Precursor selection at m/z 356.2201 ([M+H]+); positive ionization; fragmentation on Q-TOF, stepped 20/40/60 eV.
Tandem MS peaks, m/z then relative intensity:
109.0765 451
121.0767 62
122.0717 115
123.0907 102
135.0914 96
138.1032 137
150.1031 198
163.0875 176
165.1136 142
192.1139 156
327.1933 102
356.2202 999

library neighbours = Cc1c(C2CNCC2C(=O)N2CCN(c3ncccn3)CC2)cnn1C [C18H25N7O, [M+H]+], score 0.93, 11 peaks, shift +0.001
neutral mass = 355.2121
formula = C18H25N7O
rdbe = 10
name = 2-{4-[(3R,4S)-4-(1,5-dimethyl-1H-pyrazol-4-yl)pyrrolidine-3-carbonyl]piperazin-1-yl}pyrazine
smiles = Cc1c(C2CNCC2C(=O)N2CCN(c3cnccn3)CC2)cnn1C
